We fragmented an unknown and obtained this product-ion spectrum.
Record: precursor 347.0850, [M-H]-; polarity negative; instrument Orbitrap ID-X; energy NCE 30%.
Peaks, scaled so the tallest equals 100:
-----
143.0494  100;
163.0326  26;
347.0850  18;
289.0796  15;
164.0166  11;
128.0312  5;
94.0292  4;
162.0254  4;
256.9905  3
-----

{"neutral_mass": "348.0932", "formula": "C20H16N2O2S", "rdbe": "14", "smiles": "Cc1ccc2nc(NC(=O)COc3cccc4ccccc34)sc2c1"}
